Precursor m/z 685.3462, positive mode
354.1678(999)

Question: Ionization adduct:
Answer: [2M+Na]+
Question: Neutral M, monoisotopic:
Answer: 331.1784
Question: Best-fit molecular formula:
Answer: C19H25NO4
Question: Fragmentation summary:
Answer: 354.1678 C19H25NNaO4+
Question: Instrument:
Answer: Bruker timsTOF Pro 2
Question: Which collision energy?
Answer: 40 eV
Question: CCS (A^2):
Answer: 248.3
